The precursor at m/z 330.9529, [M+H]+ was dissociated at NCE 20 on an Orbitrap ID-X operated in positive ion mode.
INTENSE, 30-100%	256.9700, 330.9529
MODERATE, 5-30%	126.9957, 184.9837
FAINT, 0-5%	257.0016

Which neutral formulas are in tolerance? C12H8Cl2N2OS2 (+0.3 ppm), C9H3ClN4O6S (-1.7 ppm), C9H9Cl2FN2O2S2 (-3.1 ppm), C7H3Cl2F3N6S (-3.9 ppm); 33 CHNOPSFCl formulas within 5 ppm. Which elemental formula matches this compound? C12H8Cl2N2OS2. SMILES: O=C1CSC(c2ccc(Cl)cc2Cl)N1c1nccs1. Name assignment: 2-(2,4-dichlorophenyl)-3-(1,3-thiazol-2-yl)-1,3-thiazolidin-4-one.
